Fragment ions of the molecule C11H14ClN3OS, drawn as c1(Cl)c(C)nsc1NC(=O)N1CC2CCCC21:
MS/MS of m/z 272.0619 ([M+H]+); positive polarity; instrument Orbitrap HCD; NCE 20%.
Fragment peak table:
81.070: 0.10 <C6H9+>
98.096: 0.20 <C6H12N+>
124.076: 0.04 <C7H10NO+>
148.993: 0.08 <C4H6ClN2S+>
174.973: 0.21 <C5H4ClN2OS+>
203.999: 0.10 <C6H7ClN3OS+>
272.062: 1.00 <C11H15ClN3OS+>
